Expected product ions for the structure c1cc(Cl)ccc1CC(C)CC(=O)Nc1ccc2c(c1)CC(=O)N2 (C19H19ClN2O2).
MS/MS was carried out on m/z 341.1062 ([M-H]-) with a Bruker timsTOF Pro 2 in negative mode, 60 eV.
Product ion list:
strong (>30%): 146.049 [C8H6N2O-] 147.056 [C8H7N2O-] 172.077 [C11H10NO-]
medium (5-30%): 119.062 [C7H7N2-] 120.045 [C7H6NO-] 131.039 145.040 [C8H5N2O-] 158.061 [C10H8NO-] 173.035 [C9H5N2O2-] 199.051 [C11H7N2O2-]
weak (<5%): 157.040 [C9H5N2O-] 215.081 [C12H11N2O2-]
